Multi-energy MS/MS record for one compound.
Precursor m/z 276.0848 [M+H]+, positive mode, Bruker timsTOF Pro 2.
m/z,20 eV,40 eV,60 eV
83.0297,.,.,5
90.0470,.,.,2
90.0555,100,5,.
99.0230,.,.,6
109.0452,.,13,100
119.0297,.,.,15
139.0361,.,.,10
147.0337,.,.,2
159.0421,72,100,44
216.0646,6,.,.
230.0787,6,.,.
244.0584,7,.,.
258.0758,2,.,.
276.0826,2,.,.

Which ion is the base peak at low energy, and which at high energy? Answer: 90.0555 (C3H8NO2+) and 109.0452 (C7H6F+), respectively.
- what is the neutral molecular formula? C12H12F3NO3
- Molecular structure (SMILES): COC(=O)CNC(=O)Cc1ccc(C(F)(F)F)cc1
- Name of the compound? methyl 2-{2-[4-(trifluoromethyl)phenyl]acetamido}acetate
